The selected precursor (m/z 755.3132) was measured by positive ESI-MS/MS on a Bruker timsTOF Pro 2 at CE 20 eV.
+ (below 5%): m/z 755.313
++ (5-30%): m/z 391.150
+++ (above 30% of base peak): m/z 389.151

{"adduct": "[2M+Na]+", "formula": "C18H26N2O4S"}
